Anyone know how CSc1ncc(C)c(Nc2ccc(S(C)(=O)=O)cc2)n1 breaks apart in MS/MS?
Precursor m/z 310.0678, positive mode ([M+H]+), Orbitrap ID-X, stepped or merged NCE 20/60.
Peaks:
{"mz_array": [310.0677,231.0823,158.0836,230.0746,216.0590,263.0721,74.0057,237.0691,184.0868,183.0790,157.0759,190.0735,262.0642],
 "intensity_array": [1.000,0.374,0.120,0.085,0.080,0.076,0.054,0.048,0.035,0.035,0.029,0.028,0.021],
 "label": ["C13H16N3O2S2+","C12H13N3S+","","C12H12N3S+","C11H10N3S+","C12H13N3O2S+","","","C11H10N3+","C11H9N3+","","","C12H12N3O2S+"]}
